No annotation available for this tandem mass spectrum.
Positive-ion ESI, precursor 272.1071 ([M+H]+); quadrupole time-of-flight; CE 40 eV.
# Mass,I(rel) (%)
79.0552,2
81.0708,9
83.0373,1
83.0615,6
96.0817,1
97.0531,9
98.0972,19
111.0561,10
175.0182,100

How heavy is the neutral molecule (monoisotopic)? 271.0991. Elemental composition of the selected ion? C11H18N3O3S+. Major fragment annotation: 175.0182 C5H7N2O3S+; 111.0561 C5H7N2O+; 98.0972 C6H12N+; 97.0531 C5H7NO+; 83.0615 C4H7N2+; 81.0708 C6H9+. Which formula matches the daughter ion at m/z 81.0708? C6H9+. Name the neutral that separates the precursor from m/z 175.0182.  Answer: C6H11N. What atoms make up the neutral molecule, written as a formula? C11H17N3O3S. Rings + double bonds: 5. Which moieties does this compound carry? sulfonamide, piperidine, pyrrolidine. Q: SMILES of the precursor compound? Cc1ncoc1CNS(=O)(=O)N1CC2CCC1C2. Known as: N-[(4-methyl-1,3-oxazol-5-yl)methyl]-2-azabicyclo[2.2.1]heptane-2-sulfonamide.
